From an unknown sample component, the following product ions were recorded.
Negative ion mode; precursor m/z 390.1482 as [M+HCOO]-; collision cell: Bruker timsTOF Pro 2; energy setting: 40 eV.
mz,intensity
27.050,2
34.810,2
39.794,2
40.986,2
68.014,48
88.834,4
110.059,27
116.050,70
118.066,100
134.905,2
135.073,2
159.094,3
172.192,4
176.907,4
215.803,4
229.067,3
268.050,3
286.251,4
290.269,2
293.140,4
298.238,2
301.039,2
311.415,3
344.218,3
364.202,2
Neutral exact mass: 345.1489. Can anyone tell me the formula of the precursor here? C19H21FN3O5-. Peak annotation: 118.066 C8H8N-; 116.050 C8H6N-; 68.014 C3H2NO-. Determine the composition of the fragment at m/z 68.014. C3H2NO-. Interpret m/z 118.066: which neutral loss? C11H13FN2O5. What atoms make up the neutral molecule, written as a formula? C18H20FN3O3. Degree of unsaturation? 10. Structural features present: amide; benzene ring; piperidine; aryl fluoride. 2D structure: O=C(NCCc1ccccc1F)C1CCN(C(=O)c2ccon2)CC1. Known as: N-[2-(2-fluorophenyl)ethyl]-1-(1,2-oxazole-3-carbonyl)piperidine-4-carboxamide.
